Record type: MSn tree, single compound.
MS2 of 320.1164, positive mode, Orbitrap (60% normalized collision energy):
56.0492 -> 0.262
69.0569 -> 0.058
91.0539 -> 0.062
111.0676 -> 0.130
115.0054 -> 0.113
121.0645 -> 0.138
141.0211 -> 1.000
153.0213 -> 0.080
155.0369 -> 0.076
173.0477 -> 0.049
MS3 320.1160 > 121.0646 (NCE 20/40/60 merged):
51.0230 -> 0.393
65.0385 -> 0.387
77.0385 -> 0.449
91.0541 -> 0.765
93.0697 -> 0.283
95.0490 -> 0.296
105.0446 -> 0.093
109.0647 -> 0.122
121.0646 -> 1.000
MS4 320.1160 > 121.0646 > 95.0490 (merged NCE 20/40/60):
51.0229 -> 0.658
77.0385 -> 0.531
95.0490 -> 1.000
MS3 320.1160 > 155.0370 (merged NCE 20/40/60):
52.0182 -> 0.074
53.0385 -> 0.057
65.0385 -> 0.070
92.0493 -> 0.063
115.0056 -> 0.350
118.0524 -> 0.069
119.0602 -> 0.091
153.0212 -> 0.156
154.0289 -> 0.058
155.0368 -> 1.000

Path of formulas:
C16H19ClN3O2+ -(C8H10ClN3O)-> C8H9O+ -(C2H2)-> C6H7O+
C16H19ClN3O2+ -(C9H11NO2)-> C7H8ClN2+
- Precursor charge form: [M+H]+
- What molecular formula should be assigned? C16H18ClN3O2
- What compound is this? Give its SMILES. Cc1cccc(OCC(=O)N2CC(Cn3cc(Cl)cn3)C2)c1
- What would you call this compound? 1-{3-[(4-chloro-1H-pyrazol-1-yl)methyl]azetidin-1-yl}-2-(3-methylphenoxy)ethan-1-one
